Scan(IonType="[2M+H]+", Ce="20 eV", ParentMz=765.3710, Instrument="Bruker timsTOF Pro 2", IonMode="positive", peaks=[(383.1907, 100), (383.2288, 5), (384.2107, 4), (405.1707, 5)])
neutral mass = 382.1816
formula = C18H24F2N4O3
precursor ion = C36H49F4N8O6+
